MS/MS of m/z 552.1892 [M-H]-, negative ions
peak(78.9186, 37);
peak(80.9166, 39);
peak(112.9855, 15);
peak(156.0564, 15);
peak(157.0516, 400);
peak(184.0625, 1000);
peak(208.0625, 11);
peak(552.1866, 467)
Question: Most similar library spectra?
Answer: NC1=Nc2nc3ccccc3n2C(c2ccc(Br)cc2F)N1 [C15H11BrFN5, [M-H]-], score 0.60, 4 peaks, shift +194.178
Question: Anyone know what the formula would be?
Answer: C26H23F4N9O
Question: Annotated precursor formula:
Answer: C26H22F4N9O-
Question: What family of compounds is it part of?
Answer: Pyridinecarboxylic acids and derivatives
Question: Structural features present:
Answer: amide; tertiary amine; nitrile; pyridine; piperidine; pyrazole; pyrimidine
Question: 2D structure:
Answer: c12ncnc(-c3cnn(C4(CC#N)CN(C5CCN(C(=O)c6ccnc(C(F)(F)F)c6F)CC5)C4)c3)c1cc[nH]2
Question: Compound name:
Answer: Itacitinib
Question: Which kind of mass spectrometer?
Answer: Orbitrap ID-X
Question: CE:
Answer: NCE 20/45/60 merged
